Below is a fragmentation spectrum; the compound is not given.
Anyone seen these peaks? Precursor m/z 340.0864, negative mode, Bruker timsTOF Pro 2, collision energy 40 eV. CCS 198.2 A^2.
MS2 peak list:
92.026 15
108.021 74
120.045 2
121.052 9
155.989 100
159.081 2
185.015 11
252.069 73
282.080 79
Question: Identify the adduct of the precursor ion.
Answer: [M-H]-
Question: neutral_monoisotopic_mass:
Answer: 341.0933
Question: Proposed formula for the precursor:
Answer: C15H18NO6S-
Question: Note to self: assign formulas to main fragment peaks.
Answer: 282.080 C13H16NO4S-, 252.069 C12H14NO3S-, 155.989 C6H4O3S-
Question: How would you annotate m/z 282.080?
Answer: C13H16NO4S-
Question: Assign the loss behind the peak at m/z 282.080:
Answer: C2H2O2
Question: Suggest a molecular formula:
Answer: C15H19NO6S
Question: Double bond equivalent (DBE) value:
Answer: 7
Question: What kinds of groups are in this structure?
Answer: carboxylic acid; sulfonamide; benzene ring
Question: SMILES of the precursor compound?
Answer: CN(CC1=CCCOC1)S(=O)(=O)c1ccc(OCC(=O)O)cc1
Question: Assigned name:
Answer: 2-(4-{[(5,6-dihydro-2H-pyran-3-yl)methyl](methyl)sulfamoyl}phenoxy)acetic acid
